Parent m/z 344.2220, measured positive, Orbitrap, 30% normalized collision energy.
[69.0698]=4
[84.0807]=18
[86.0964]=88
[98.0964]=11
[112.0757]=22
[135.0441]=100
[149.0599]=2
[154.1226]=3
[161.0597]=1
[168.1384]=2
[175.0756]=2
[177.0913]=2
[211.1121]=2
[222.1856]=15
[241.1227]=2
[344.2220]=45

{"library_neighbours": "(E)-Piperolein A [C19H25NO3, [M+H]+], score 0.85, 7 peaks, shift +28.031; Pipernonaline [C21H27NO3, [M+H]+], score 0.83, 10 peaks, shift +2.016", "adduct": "[M+H]+", "formula": "C21H29NO3", "fragments": "222.1856 C14H24NO+; 135.0441 C8H7O2+; 112.0757 C6H10NO+; 86.0964 C5H12N+; 84.0807 C5H10N+", "class": "Organoheterocyclic compounds > Benzodioxoles", "smiles": "O=C(CCCCCCC=Cc1ccc2c(c1)OCO2)N1CCCCC1", "name": "Piperoleine B", "reported_from": "Piper nigrum, Piper retrofractum"}
